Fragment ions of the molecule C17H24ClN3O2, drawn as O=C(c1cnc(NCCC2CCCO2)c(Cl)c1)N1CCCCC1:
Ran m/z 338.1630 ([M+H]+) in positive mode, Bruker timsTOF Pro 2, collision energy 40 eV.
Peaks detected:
Strong [30-100%]: 252.091
Medium [5-30%]: 81.070; 84.081; 155.001; 169.017; 240.090; 253.074; 255.083; 338.164
Weak [0-5%]: 79.055; 139.990; 157.016
CCS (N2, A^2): 184.8
